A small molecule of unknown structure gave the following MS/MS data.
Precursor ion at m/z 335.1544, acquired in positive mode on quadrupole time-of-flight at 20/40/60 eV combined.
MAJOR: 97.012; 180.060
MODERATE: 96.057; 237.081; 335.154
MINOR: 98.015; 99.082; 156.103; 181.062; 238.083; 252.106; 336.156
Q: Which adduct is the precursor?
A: [M+H]+
Q: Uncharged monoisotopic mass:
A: 334.1463
Q: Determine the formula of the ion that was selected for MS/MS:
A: C16H23N4O2S+
Q: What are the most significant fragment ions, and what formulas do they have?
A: 237.081 C10H13N4OS+, 180.060 C8H10N3S+, 97.012 C5H5S+
Q: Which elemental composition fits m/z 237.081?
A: C10H13N4OS+
Q: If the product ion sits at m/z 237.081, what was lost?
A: C6H10O
Q: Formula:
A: C16H22N4O2S
Q: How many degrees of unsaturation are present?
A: 8
Q: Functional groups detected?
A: amide, thiophene, pyrazole
Q: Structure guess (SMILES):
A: CC(C)(C)CC(=O)NCC(=O)Nc1ccnn1Cc1ccsc1
